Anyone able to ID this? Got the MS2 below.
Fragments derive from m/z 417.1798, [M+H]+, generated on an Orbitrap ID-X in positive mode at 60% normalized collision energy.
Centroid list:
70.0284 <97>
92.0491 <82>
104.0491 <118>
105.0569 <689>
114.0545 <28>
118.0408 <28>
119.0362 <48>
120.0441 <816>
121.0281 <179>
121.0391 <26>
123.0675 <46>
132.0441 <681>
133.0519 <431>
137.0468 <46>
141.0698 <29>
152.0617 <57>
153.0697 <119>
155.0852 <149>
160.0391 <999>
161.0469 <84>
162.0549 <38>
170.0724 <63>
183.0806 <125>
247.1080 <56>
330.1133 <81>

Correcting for [M+H]+, the parent compound comes out at 417.1798 - 1.0073 = 416.1725 Da.
74 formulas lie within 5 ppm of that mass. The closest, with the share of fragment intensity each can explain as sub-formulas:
C19H25N6O3P -0.1 ppm, 100%
C20H24F4N2O3 +0.5 ppm, 98%
C20H25ClN6O2 -0.5 ppm, 100%
C15H22F2N8O4 -1.6 ppm, 100%
C25H24N2O4 -2.6 ppm, 100%
Rather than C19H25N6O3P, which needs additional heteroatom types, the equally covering C25H24N2O4 is selected (-2.6 ppm, RDBE 15).
So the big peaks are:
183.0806 C13H11O+, loss of C12H14N2O3
160.0391 C9H6NO2+, loss of C16H19NO2
155.0852 C12H11+, loss of C13H14N2O4
153.0697 C12H9+, loss of C13H16N2O4
133.0519 C8H7NO+, loss of C17H18NO3
132.0441 C8H6NO+, loss of C17H19NO3
120.0441 C7H6NO+, loss of C18H19NO3
105.0569 C7H7N+, loss of C18H18NO4
104.0491 C7H6N+, loss of C18H19NO4
Annotation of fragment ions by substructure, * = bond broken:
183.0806 *COc1ccc(-c2ccccc2)cc1
160.0391 *CC(=O)Nc1ccc(C(*)=O)cc1
155.0852 *c1ccc(-c2ccccc2)cc1
153.0697 *c1ccc(-c2ccccc2)cc1
The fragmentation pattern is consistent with O=C(COc1ccc(-c2ccccc2)cc1)Nc1ccc(C(=O)N2CCOCC2)cc1, formula C25H24N2O4.
